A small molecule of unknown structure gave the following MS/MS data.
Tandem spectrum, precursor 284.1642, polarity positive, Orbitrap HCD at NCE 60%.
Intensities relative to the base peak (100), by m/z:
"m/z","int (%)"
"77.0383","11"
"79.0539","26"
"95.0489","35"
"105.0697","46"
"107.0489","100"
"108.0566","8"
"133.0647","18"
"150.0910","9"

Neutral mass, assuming [M+H-H2O]+: 284.1642 + 17.0033 = 301.1675 Da.
Exam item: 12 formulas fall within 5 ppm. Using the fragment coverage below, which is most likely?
C18H23NO3 -1.0 ppm, 100%
C12H24N5O2P +2.4 ppm, 100%
C11H20FN7O2 +4.1 ppm, 100%
Result: C18H23NO3 (-1.0 ppm, RDBE 8). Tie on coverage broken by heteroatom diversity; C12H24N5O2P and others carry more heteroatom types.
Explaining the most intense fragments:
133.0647 C9H9O+, loss of C9H13NO
107.0489 C7H7O+, loss of C11H15NO
105.0697 C8H9+, loss of C10H13NO2
95.0489 C6H7O+, loss of C12H15NO
79.0539 C6H7+, loss of C12H15NO2
Substructure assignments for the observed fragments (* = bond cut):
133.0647 *C(C)COc1ccccc1
107.0489 *COc1ccccc1
79.0539 *c1ccccc1
Identified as isoxsuprine (C18H23NO3); SMILES: C(C)(NC(C)COc1ccccc1)C(O)c1ccc(O)cc1
